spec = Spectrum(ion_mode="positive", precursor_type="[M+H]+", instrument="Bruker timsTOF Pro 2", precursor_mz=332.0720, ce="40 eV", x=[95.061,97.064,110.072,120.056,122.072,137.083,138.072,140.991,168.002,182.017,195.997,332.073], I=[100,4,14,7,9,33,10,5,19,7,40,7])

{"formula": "C15H11ClFN5O", "precursor_ion": "C15H12ClFN5O+", "fragments": "168.002 C8H4ClFN+", "smiles": "Cn1nccc1Cc1noc(-c2[nH]c3ccc(F)cc3c2Cl)n1", "name": "3-chloro-5-fluoro-2-{3-[(1-methyl-1H-pyrazol-5-yl)methyl]-1,2,4-oxadiazol-5-yl}-1H-indole"}
